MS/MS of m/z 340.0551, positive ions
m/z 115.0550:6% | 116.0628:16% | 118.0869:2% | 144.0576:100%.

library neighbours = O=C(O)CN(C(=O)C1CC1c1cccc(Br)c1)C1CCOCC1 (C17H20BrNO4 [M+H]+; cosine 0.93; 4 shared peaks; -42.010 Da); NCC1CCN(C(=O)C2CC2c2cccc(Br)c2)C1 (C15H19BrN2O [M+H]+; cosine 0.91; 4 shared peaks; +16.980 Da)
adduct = [M+H]+
formula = C15H18BrNO3
smiles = COC(=O)C(C)(C)NC(=O)C1CC1c1ccc(Br)cc1
instrument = Bruker timsTOF Pro 2
collision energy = 40 eV
ccs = 177.0
